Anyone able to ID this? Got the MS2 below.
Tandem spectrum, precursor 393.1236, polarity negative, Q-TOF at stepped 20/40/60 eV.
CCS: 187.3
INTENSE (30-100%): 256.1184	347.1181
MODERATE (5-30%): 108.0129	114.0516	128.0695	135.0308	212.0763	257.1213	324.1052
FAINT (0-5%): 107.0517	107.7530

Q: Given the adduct [M+HCOO]-, what is the neutral mass? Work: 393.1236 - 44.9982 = 348.1254 Da.
87 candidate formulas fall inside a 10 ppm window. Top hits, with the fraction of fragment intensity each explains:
C14H22F2N4S2 0.0 ppm, 98%
C16H20N4O3S -0.6 ppm, 98%
C14H14F2N8O -1.3 ppm, 98%
C11H21ClN8OS +1.8 ppm, 98%
C17H13FN8 +1.9 ppm, 98%
Peak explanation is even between C16H20N4O3S and C17H13FN8. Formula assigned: C16H20N4O3S (-0.6 ppm, RDBE 9).
Product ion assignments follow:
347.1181 C16H19N4O3S-, loss of formic acid from the adduct (CH2O2)
212.0763 C10H14NO2S-, loss of C7H7N3O3
108.0129 C2H6NO2S-, loss of C15H15N3O3
Substructures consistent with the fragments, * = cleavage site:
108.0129 *S(=O)(=O)N(C)C
Name: 2-[2-(1H-imidazol-1-yl)acetyl]-N,N-dimethyl-1,2,3,4-tetrahydroisoquinoline-5-sulfonamide; Formula: C16H20N4O3S; SMILES: CN(C)S(=O)(=O)c1cccc2c1CCN(C(=O)Cn1ccnc1)C2
